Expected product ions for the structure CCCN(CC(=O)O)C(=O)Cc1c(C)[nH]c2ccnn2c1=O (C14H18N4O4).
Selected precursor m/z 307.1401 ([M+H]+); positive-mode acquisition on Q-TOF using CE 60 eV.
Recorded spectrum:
MODERATE (5-30%):
108.0559, 118.0292
INTENSE (above 30% of base peak):
77.0390, 79.0546, 106.0657, 133.0529, 134.0609, 162.0669
